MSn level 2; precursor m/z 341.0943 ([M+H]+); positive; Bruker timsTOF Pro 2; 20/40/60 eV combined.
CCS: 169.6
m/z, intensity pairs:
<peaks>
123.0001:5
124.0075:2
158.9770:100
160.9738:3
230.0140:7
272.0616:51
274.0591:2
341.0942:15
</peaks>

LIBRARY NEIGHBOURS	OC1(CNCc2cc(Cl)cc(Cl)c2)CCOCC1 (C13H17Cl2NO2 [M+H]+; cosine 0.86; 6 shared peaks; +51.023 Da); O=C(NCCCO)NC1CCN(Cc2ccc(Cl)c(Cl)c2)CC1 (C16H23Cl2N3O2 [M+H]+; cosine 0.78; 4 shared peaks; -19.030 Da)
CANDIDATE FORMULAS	C15H18Cl2N4O (+3.7 ppm), C21H12N2O3 (+6.6 ppm), C15H23ClF2S2 (-8.1 ppm), C9H12F4N8S (+8.4 ppm), C16H13ClN6O (+9.1 ppm); 98 CHNOPSFCl formulas within 10 ppm
FORMULA	C15H18Cl2N4O
GROUPS	amide; benzene ring; aryl chloride
SMILES	CC(C)N(Cc1ccc(Cl)c(Cl)c1)C(=O)CCn1cncn1
